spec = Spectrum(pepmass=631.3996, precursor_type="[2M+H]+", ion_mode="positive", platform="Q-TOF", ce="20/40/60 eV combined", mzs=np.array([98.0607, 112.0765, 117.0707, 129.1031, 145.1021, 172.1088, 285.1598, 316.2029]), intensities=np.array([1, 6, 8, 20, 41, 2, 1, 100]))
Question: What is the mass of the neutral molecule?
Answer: 315.1947
Question: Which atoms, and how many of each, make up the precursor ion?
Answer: C36H51N6O4+
Question: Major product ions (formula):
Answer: 316.2029 C18H26N3O2+, 145.1021 C11H13+, 129.1031 C6H13N2O+, 117.0707 C9H9+, 112.0765 C6H10NO+
Question: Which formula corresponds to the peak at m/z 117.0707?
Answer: C9H9+
Question: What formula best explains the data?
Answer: C18H25N3O2
Question: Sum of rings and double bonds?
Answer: 8
Question: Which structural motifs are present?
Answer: lactam; urea; benzene ring
Question: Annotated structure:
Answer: CN1CC(NC(=O)NCc2ccc(C3CCC3)cc2)CCC1=O
Question: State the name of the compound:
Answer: 1-[(4-cyclobutylphenyl)methyl]-3-(1-methyl-6-oxopiperidin-3-yl)urea
